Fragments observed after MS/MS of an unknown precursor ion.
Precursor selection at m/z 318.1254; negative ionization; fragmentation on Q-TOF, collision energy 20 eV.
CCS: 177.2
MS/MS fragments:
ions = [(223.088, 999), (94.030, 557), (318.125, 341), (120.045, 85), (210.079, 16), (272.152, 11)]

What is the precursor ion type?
[M-H]-
What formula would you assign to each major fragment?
223.088 C14H11N2O-, 120.045 C7H6NO-, 94.030 C5H4NO-
Identify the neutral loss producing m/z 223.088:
C5H5NO
Formula:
C19H17N3O2
Groups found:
amide, benzene ring, pyridine
Deduced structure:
O=C(NC(Cn1ccccc1=O)c1ccccc1)c1ccncc1
Name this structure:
N-[2-(2-oxo-1,2-dihydropyridin-1-yl)-1-phenylethyl]pyridine-4-carboxamide
